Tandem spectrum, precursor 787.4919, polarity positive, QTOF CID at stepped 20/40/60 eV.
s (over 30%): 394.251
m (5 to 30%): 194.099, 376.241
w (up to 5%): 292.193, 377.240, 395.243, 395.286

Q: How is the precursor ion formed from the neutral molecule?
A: [2M+H]+
Q: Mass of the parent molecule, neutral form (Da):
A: 393.2428
Q: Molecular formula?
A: C21H32FN3O3
Q: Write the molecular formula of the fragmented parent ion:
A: C42H65F2N6O6+
Q: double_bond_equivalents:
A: 7
